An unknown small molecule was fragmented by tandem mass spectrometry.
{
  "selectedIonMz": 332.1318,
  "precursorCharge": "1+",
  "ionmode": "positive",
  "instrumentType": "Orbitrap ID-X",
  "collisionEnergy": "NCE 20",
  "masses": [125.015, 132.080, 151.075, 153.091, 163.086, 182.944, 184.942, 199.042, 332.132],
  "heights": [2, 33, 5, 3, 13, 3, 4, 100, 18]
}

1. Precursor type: [M+H]+
2. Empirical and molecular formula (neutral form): C18H21NO3S
3. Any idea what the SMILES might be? CCOc1ccc(S(=O)(=O)N2CCc3ccccc3C2)cc1C
